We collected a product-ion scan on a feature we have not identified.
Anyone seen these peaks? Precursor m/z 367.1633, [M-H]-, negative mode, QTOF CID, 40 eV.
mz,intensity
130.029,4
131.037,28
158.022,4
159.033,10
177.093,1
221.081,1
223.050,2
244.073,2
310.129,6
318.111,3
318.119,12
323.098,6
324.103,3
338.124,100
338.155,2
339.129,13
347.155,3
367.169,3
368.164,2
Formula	C19H23F3N2O2
Smiles	CC1(C)CN(C(=O)c2cc3ccc(OCC)cc3[nH]2)CCC1C(F)(F)F
Name	2-[3,3-dimethyl-4-(trifluoromethyl)piperidine-1-carbonyl]-6-ethoxy-1H-indole
